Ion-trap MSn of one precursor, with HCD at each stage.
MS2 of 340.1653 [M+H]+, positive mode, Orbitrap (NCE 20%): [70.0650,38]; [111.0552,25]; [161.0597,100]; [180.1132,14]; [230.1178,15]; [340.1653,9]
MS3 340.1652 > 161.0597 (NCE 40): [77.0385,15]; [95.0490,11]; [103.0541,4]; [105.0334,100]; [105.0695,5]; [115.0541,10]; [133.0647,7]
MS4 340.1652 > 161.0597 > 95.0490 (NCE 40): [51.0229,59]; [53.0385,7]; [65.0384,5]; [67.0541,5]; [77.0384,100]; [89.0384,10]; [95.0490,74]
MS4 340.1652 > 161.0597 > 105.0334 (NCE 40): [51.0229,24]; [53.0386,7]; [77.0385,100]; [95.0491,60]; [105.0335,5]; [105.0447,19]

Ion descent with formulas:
C19H22N3O3+ -(C9H13N3O)-> C10H9O2+ -(C4H2O)-> C6H7O+
C19H22N3O3+ -(C9H13N3O)-> C10H9O2+ -(C3H4O)-> C7H5O+
1. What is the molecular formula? C19H21N3O3
2. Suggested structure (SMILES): Cc1nccc(OC2CCN(C(=O)CCC(=O)c3ccccc3)C2)n1
